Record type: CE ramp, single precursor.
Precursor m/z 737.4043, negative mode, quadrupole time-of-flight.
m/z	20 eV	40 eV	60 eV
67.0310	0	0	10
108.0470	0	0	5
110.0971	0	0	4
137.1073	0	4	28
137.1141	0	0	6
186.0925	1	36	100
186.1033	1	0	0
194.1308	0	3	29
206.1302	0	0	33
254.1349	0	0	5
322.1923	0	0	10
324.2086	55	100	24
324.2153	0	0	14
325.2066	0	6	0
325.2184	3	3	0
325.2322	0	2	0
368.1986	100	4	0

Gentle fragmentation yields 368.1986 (C21H26N3O3-) as the main ion, while stronger fragmentation makes 186.0925 (C12H12NO-) the main ion.
Q: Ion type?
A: [2M-H]-
Q: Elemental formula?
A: C21H27N3O3
Q: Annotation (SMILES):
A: CCC(CC)n1nccc1C(=O)N1CCC(C(=O)O)(c2ccccc2)CC1
Q: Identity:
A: 1-[1-(pentan-3-yl)-1H-pyrazole-5-carbonyl]-4-phenylpiperidine-4-carboxylic acid
